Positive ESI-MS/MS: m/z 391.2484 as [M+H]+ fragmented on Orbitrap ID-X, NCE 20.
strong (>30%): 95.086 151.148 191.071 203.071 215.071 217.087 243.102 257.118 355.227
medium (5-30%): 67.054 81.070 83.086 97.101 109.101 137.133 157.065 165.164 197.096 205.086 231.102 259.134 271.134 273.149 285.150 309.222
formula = C23H34O5
fragments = 355.227 C23H31O3+, 243.102 C15H15O3+, 203.071 C12H11O3+
neutral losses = H4O2 (two waters) to 355.227
smiles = CCCCCC(O)CCC1C(O)CC2Cc3c(cccc3OCC(=O)O)CC21
name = Treprostinil
